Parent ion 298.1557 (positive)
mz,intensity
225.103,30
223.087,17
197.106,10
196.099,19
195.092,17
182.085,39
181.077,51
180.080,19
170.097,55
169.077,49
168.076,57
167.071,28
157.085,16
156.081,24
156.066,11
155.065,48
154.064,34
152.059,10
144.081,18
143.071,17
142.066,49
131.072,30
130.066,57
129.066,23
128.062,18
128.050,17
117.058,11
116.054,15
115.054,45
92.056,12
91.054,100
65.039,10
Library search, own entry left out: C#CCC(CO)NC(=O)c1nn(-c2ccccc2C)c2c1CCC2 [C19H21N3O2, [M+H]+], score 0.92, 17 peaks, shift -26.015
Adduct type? [M+H]+
Determine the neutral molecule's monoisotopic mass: 297.1477
What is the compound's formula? C17H19N3O2
Any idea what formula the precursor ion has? C17H20N3O2+
MS2 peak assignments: 181.077 C12H9N2+, 169.077 C11H9N2+, 91.054 C7H7+
What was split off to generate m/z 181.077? C5H11NO2
What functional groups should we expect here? amide; benzene ring; pyrazole
Predicted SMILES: Cc1ccccc1-n1nc(C(=O)N2CCOC2)c2c1CCC2
MS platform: Bruker timsTOF Pro 2
Collision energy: 60 eV
Collision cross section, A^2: 170.1
